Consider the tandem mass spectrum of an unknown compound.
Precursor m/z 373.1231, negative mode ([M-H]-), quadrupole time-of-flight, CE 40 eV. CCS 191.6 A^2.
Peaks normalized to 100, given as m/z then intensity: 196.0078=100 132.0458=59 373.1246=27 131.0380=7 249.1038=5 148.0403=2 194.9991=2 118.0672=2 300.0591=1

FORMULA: C19H22N2O4S
SMILES: O=C1Cc2cc(S(=O)(=O)Nc3cccc(COC(C)C)c3C)ccc2N1
